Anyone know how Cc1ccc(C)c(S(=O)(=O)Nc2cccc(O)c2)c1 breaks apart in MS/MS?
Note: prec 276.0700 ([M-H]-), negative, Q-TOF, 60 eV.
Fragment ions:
"107.0381","100"
"108.0452","50"
"121.0658","7"
"123.0273","59"
"135.0442","7"
"143.0743","15"
"144.0814","9"
"151.0206","14"
CCS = 161.8
